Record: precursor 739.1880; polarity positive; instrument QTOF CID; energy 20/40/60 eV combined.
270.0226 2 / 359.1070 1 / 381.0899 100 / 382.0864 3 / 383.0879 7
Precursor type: [2M+Na]+. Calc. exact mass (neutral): 358.0999. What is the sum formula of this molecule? C15H19FN2O5S.
